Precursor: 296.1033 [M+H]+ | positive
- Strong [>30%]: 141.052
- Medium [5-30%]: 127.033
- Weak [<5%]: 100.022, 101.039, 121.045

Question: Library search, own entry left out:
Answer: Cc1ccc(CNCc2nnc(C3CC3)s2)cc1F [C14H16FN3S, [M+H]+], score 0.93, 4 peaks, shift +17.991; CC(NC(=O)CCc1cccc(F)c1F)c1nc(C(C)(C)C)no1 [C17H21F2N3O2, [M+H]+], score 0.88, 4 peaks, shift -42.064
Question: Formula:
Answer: C14H15F2N3S
Question: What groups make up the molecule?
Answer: secondary amine, benzene ring, aryl fluoride
Question: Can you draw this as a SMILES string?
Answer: Cc1cc(F)c(CNCc2nnc(C3CC3)s2)c(F)c1
Question: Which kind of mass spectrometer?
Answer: Bruker timsTOF Pro 2
Question: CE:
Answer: 40 eV
Question: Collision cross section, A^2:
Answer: 167.6
